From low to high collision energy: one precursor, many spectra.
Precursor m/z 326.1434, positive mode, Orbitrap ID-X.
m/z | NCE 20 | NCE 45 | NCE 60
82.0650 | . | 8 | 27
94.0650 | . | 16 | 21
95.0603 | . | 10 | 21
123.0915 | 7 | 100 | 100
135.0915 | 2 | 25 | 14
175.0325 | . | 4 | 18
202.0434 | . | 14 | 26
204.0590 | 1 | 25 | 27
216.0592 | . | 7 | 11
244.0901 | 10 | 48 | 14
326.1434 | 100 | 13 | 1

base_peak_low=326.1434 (C17H20N5S+); base_peak_high=123.0915 (C7H11N2+)
Question: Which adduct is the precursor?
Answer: [M+H]+
Question: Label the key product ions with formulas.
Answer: 244.0901 C13H14N3S+; 216.0592 C11H10N3S+; 204.0590 C10H10N3S+; 202.0434 C10H8N3S+; 175.0325 C9H7N2S+; 135.0915 C8H11N2+; 123.0915 C7H11N2+; 95.0603 C5H7N2+
Question: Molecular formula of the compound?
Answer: C17H19N5S
Question: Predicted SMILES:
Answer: Cc1nccn1CC1CN(c2ncnc3sc4c(c23)CCC4)C1
